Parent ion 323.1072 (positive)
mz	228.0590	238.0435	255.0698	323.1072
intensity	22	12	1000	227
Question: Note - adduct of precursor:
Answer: [M+H]+
Question: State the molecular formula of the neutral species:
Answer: C16H14N6S
Question: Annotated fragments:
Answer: 255.0698 C13H11N4S+
Question: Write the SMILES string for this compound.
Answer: c1cnc2ncnc(NCC(c3ccsc3)n3cccn3)c2c1
Question: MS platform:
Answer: Orbitrap ID-X
Question: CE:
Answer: NCE 20
